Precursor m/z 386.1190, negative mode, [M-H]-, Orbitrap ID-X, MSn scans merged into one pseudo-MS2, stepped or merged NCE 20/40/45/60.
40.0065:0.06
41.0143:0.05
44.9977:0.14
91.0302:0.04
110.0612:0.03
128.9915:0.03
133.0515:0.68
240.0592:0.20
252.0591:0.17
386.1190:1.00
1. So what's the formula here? C19H19ClFN5O
2. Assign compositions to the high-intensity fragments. 240.0592 C12H12ClFNO-; 133.0515 C6H5N4-; 128.9915 C6H3ClF-
3. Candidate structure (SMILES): O=C(NCc1ccc(F)c(Cl)c1)C1CCN(c2nnc3ccccn23)CC1
4. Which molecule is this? N-[(3-CHLORO-4-FLUOROPHENYL)METHYL]-1-{[1,2,4]TRIAZOLO[4,3-A]PYRIDIN-3-YL}PIPERIDINE-4-CARBOXAMIDE
